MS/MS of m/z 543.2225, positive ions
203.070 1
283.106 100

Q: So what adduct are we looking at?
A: [2M+Na]+
Q: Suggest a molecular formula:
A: C14H16N2O3
Q: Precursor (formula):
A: C28H32N4NaO6+
Q: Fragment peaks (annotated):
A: 283.106 C14H16N2NaO3+
Q: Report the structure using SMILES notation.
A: COc1ccc(CNC(=O)NCc2ccco2)cc1
Q: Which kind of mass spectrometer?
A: Bruker timsTOF Pro 2
Q: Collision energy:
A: 40 eV
Q: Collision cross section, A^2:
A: 220.3
